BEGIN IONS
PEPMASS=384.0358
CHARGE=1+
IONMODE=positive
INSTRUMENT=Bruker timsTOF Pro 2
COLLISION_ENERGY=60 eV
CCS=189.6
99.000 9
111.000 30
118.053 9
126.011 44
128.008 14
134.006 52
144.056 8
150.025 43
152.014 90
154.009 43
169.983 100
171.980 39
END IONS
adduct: [M+H]+
candidate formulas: C15H10FNO10 (-0.9 ppm), C14H14ClN5O2S2 (+2.0 ppm), C21H7FN3O2P (+6.6 ppm); 180 CHNOPSFCl formulas within 10 ppm
formula: C14H14ClN5O2S2
fragments: 126.011 C6H5ClN+; 111.000 C6H4Cl+
smiles: C=CCNC(=O)NC(=O)CSc1nnc(Nc2ccccc2Cl)s1
